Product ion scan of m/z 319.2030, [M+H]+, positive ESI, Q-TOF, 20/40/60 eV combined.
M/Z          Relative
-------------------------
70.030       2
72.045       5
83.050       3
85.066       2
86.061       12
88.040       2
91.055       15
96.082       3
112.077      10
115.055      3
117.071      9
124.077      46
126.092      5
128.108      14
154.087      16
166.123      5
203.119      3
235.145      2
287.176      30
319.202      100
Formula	C18H26N2O3
Smiles	C(c1ccccc1)C(COC)NC(=O)N1CCOCC1C1CC1
Name	3-cyclopropyl-N-(1-methoxy-3-phenylpropan-2-yl)morpholine-4-carboxamide
